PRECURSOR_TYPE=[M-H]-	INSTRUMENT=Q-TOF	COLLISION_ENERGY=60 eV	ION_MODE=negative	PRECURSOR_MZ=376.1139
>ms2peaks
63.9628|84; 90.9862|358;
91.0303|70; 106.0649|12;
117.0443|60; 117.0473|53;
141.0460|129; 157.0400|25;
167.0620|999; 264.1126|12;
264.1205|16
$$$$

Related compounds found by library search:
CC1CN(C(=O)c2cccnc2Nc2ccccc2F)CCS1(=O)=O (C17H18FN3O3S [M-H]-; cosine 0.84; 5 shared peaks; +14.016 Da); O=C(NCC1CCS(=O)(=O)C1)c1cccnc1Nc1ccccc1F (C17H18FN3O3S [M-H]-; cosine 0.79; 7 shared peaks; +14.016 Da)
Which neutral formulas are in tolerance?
C18H20FN3O3S (+0.6 ppm), C13H21ClFN7OS (+2.9 ppm), C13H29ClNO5PS (+5.1 ppm), C18H17F2N3O4 (+6.5 ppm), C10H21F2N5O6S (+8.3 ppm); 114 CHNOPSFCl formulas within 10 ppm
Proposed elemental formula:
C18H20FN3O3S
Annotate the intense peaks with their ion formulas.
167.0620 C11H7N2-, 141.0460 C9H5N2-, 91.0303 C5H3N2-, 90.9862 C2H3O2S-, 63.9628 O2S-
Anyone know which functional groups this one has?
amide, sulfone, aniline nitrogen, benzene ring, pyridine, aryl fluoride
Top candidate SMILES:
CC1(C)CN(C(=O)c2cccnc2Nc2ccccc2F)CCS1(=O)=O
Name:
4-{2-[(2-fluorophenyl)amino]pyridine-3-carbonyl}-2,2-dimethyl-1lambda6-thiomorpholine-1,1-dione
